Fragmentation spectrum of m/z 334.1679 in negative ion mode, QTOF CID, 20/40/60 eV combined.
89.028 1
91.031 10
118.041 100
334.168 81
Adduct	[M-H]-
Formula	C19H21N5O
Fragments	118.041 C6H4N3-
Groups	amide; aniline nitrogen; benzene ring; pyridine; pyrrolidine
Smiles	c1nnc2ccc(C(=O)NC(C)c3cccc(N4CCCC4)c3)cn12
